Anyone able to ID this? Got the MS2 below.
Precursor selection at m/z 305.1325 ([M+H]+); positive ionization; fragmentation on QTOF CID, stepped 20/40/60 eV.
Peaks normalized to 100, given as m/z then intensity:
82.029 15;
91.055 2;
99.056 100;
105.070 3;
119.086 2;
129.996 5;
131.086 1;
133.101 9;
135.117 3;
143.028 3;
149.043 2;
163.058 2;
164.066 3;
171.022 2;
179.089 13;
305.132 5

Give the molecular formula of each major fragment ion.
179.089 C11H15S+, 135.117 C10H15+, 133.101 C10H13+, 99.056 C4H7N2O+, 82.029 C4H4NO+
Label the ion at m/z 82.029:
C4H4NO+
Formula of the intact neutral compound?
C16H20N2O2S
Sum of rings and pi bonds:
8
Which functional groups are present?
amide; thioether; benzene ring
Q: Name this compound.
N-(3-methyl-1,2-oxazol-5-yl)-2-[(2,3,5,6-tetramethylphenyl)sulfanyl]acetamide
Annotation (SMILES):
Cc1cc(NC(=O)CSc2c(C)c(C)cc(C)c2C)on1
